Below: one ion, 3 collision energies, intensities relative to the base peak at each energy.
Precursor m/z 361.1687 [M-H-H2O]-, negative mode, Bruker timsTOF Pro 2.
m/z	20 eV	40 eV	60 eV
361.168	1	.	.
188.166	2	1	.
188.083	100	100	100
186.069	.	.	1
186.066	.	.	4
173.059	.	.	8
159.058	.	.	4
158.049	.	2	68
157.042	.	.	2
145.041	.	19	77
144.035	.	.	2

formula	C18H28N4O3S
smiles	CC(NC(=O)N1CCN2CCC1CC2)c1ccc(S(=O)(=O)N(C)C)cc1
